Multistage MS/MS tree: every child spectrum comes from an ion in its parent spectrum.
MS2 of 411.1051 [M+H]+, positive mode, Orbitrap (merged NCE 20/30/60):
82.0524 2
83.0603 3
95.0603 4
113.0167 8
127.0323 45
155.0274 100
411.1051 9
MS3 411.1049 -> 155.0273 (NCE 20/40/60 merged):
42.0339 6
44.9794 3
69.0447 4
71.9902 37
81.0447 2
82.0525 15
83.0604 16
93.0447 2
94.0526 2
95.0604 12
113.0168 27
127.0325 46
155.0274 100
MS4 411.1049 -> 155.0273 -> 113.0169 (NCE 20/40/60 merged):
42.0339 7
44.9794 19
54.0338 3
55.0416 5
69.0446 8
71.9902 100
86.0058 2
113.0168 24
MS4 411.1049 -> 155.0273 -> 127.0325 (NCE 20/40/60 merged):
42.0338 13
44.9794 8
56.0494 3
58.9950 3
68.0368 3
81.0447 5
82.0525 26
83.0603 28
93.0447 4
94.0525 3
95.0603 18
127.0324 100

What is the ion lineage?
C21H20ClN4OS+ -(C15H13ClN2)-> C6H7N2OS+ -(C2H2O)-> C4H5N2S+
C21H20ClN4OS+ -(C15H13ClN2)-> C6H7N2OS+ -(CO)-> C5H7N2S+
Candidate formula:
C21H19ClN4OS
Any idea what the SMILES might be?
Cn1ccnc1SCC(=O)N1N=C(c2ccccc2)CC1c1ccc(Cl)cc1
Library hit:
2-[5-(4-chlorophenyl)-3-phenyl-4,5-dihydro-1H-pyrazol-1-yl]-2-oxoethyl 1-methyl-1H-imidazol-2-yl sulfide
